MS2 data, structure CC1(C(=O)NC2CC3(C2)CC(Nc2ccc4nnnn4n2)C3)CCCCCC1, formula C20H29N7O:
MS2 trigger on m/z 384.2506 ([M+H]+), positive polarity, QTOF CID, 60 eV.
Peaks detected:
strong (>30%): 69.070 [C5H9+] 77.039 [C6H5+] 91.054 [C7H7+] 108.081 [C7H10N+]
medium (5-30%): 79.055 [C6H7+] 93.070 [C7H9+] 111.117 [C8H15+] 135.067
